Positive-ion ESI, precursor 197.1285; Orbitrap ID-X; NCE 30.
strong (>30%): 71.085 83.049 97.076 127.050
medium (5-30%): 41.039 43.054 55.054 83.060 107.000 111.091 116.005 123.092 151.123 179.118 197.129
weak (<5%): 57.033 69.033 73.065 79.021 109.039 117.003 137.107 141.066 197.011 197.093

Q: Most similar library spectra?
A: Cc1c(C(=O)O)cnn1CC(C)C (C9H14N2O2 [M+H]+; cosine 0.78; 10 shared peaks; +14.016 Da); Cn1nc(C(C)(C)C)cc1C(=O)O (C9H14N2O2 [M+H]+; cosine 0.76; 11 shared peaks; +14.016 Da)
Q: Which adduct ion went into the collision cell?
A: [M+H]+
Q: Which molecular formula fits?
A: C10H16N2O2
Q: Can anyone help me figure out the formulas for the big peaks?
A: 127.050 C5H7N2O2+, 97.076 C5H9N2+, 71.085 C5H11+
Q: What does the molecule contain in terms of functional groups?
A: carboxylic acid; pyrazole
Q: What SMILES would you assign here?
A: Cc1c(C(=O)O)cnn1C(C)C(C)C
